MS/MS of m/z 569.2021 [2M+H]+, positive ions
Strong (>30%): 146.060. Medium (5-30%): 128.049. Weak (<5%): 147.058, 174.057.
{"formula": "C16H13FN2O2", "smiles": "O=C1CC(C(=O)Nc2ccccc2F)c2ccccc2N1", "name": "N-(2-fluorophenyl)-2-oxo-1,2,3,4-tetrahydroquinoline-4-carboxamide", "instrument": "Bruker timsTOF Pro 2", "collision_energy": "60 eV", "ccs": "218.9"}
